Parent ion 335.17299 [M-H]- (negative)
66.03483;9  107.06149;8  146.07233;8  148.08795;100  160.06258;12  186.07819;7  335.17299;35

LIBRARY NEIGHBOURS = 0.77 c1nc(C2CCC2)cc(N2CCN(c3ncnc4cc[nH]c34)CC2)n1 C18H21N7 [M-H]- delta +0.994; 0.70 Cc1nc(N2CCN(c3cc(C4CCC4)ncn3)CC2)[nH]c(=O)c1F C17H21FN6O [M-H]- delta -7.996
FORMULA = C17H20N8
PRECURSOR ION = C17H19N8-
FRAGMENTS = 160.06258 C7H6N5-, 148.08795 C8H10N3-, 66.03483 C4H4N-
GROUPS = piperazine; imidazole; pyrimidine
SMILES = Cc1nc2c(c(N3CCN(c4ncnc5nc[nH]c45)CC3)n1)CCC2
INSTRUMENT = Orbitrap ID-X, MSn scans merged into one pseudo-MS2
COLLISION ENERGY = stepped or merged NCE 20/40/45/60
